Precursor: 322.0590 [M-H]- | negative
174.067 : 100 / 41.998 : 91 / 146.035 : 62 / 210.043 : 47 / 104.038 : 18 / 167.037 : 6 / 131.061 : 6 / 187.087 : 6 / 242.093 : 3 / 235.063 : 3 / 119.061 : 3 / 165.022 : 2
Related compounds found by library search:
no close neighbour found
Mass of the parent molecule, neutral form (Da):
323.0673
Elemental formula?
C14H14ClN3O4
What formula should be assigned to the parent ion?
C14H13ClN3O4-
Annotate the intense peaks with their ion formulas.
210.043 C9H9ClN3O-, 187.087 C11H11N2O-, 174.067 C9H8N3O-, 167.037 C8H8ClN2-, 146.035 C7H4N3O-, 131.061 C8H7N2-, 104.038 C6H4N2-, 41.998 CNO-
What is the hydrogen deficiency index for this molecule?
9
Structure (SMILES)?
O=C1NCCN1c1cc(NC(=O)C2(C(=O)O)CC2)ccc1Cl
Which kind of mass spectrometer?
Orbitrap ID-X
Collision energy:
NCE 60%
